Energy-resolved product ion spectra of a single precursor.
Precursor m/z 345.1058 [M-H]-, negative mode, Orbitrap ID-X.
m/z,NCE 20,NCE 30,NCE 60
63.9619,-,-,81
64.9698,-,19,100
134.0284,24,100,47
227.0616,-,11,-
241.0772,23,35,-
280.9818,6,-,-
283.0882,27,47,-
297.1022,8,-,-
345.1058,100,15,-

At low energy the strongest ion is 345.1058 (C13H21N4O3S2-), but at high energy 64.9698 (HO2S-) outgrows it.
1. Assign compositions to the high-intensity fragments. 283.0882 C11H15N4O3S-, 241.0772 C9H13N4O2S-, 227.0616 C8H11N4O2S-, 134.0284 C4H8NO2S-, 64.9698 HO2S-, 63.9619 O2S-
2. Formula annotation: C13H22N4O3S2
3. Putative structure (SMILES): CSCC(C)(O)CNc1ccc(S(=O)(=O)NCC2CC2)nn1
